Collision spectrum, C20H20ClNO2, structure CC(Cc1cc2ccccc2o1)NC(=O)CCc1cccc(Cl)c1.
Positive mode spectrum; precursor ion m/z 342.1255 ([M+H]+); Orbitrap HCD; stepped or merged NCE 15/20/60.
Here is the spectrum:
  [44.0494,21]
  [91.0539,21]
  [103.0539,4]
  [129.0697,6]
  [131.0490,5]
  [131.0853,76]
  [139.0308,29]
  [159.0803,100]
  [167.0258,7]
  [184.0524,69]
  [210.0681,18]
  [342.1251,17]
